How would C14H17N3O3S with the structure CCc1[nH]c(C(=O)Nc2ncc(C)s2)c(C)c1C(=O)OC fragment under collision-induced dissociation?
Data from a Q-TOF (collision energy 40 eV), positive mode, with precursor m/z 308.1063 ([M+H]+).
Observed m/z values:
73.0114 6
79.0539 2
88.0220 5
106.0655 4 C7H8N+
115.0330 96 C4H7N2S+
134.0608 17 C8H8NO+
136.0754 3 C8H10NO+
138.0928 2 C8H12NO+
141.0119 5 C5H5N2OS+
162.0560 19 C9H8NO2+
164.0714 4 C9H10NO2+
194.0818 100 C10H12NO3+
Collision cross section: 261.9
